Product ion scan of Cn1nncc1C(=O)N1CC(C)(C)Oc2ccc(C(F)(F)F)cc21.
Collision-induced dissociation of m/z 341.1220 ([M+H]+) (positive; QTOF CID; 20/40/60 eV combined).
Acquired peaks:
341.1225 100 C15H16F3N4O2+
321.1157 19 C15H15F2N4O2+
110.0350 9 C4H4N3O+
204.0270 7 C8H5F3NO2+
82.0397 6 C3H4N3+
83.0476 5 C5H7O+
224.0886 5 C12H12F2NO+
210.0703 5
CCS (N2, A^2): 172.6
